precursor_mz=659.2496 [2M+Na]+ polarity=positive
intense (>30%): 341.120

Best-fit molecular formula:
C16H16F2N4O
What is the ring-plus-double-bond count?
10
Instrument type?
Bruker timsTOF Pro 2
Which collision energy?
stepped 20/40/60 eV
CCS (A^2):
239.2
